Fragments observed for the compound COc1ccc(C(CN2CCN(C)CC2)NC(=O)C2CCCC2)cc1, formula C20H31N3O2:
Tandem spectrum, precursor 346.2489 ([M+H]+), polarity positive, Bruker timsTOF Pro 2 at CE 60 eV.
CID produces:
135.081 | 999;
105.070 | 915;
121.065 | 460;
103.055 | 388;
79.055 | 311;
77.039 | 262;
150.091 | 251;
91.055 | 238;
120.057 | 205;
118.065 | 177;
69.070 | 172;
98.084 | 131;
133.065 | 124;
97.077 | 116;
118.042 | 91;
70.065 | 90;
82.065 | 67;
115.054 | 61;
117.057 | 59;
131.073 | 57
